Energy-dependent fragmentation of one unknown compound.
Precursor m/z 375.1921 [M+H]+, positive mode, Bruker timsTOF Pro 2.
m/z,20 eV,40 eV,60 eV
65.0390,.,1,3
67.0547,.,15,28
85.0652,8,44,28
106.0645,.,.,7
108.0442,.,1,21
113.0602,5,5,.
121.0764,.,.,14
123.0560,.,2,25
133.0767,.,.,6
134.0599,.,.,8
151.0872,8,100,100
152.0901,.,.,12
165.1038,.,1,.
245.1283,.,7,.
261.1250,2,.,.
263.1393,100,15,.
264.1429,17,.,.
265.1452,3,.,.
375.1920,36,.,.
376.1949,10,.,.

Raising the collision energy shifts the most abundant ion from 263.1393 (C14H19N2O3+) to 151.0872 (C8H11N2O+).
Identify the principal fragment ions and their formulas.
263.1393 C14H19N2O3+; 151.0872 C8H11N2O+; 121.0764 C7H9N2+; 108.0442 C6H6NO+; 85.0652 C5H9O+; 67.0547 C5H7+
Which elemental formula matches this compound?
C20H26N2O5
Which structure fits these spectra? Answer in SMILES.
O=C(Nc1cccc2c1OCCN2C(=O)C1CCOCC1)C1CCOCC1
Which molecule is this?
N-[4-(oxane-4-carbonyl)-3,4-dihydro-2H-1,4-benzoxazin-8-yl]oxane-4-carboxamide
